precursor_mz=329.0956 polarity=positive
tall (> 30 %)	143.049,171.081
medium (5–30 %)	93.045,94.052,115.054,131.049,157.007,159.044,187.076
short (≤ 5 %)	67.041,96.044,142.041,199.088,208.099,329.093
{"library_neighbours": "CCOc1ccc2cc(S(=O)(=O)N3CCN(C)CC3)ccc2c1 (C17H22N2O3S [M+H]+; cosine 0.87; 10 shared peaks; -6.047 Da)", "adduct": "[M+H]+", "candidate_formulas": "C11H15F3N2O6 (+0.3 ppm), C17H16N2O3S (+0.5 ppm), C12H16F4N2O2S (+4.5 ppm); 79 CHNOPSFCl formulas within 10 ppm", "formula": "C17H16N2O3S", "fragments": "171.081 C12H11O+; 157.007 C5H5N2O2S+; 143.049 C10H7O+; 115.054 C9H7+; 94.052 C5H6N2+; 93.045 C5H5N2+", "smiles": "CCOc1ccc2cc(S(=O)(=O)Nc3ccncc3)ccc2c1", "instrument": "Bruker timsTOF Pro 2", "collision_energy": "40 eV", "ccs": "184.8"}
